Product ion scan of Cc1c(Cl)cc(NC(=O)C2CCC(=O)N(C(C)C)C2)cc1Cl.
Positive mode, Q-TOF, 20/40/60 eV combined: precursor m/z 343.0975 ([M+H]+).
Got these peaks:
343.098[100] "C16H21Cl2N2O2+";
72.081[78] "C4H10N+";
98.061[65] "C5H8NO+";
301.051[31] "C13H15Cl2N2O2+";
168.103[20] "C9H14NO2+";
140.108[15] "C8H14NO+";
126.056[15] "C6H8NO2+";
70.066[10] "C4H8N+";
173.988[10] "C7H6Cl2N+";
272.023[10] "C12H12Cl2NO2+";
212.004[5] "C10H8Cl2N+";
244.030[5] "C11H12Cl2NO+";
176.003[5] "C7H8Cl2N+"
CCS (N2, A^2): 185.6
